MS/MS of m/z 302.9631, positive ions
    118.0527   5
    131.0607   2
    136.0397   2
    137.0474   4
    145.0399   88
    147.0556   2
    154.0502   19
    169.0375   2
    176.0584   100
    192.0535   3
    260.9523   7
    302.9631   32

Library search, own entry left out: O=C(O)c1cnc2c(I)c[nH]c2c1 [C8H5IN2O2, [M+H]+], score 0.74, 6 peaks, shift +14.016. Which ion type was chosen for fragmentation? [M+H]+. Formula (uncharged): C9H7IN2O2. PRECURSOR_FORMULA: C9H8IN2O2+. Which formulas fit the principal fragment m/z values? 260.9523 C7H6IN2O+; 176.0584 C9H8N2O2+; 145.0399 C8H5N2O+. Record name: Methyl 3-iodoimidazo[1,2-a]pyridine-6-carboxylate. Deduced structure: COC(=O)c1ccc2ncc(I)n2c1. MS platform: Orbitrap ID-X. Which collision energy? 45% (normalized).
